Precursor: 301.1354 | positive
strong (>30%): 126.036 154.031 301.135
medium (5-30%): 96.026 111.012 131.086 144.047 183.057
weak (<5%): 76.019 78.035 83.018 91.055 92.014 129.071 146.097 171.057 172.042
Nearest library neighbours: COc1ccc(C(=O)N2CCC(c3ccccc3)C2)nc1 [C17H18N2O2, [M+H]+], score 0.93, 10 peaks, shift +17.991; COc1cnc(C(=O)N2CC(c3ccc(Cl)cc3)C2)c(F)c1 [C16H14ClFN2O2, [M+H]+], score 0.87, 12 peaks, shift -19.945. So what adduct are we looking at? [M+H]+. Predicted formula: C17H17FN2O2. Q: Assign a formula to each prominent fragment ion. 183.057 C8H8FN2O2+; 154.031 C7H5FNO2+; 126.036 C6H5FNO+; 111.012 C5H2FNO+; 96.026 C5H3FN+. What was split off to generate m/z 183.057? C9H10. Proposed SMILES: COc1cnc(C(=O)N2CCC(c3ccccc3)C2)c(F)c1. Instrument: Bruker timsTOF Pro 2. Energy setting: 20/40/60 eV combined. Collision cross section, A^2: 167.6.
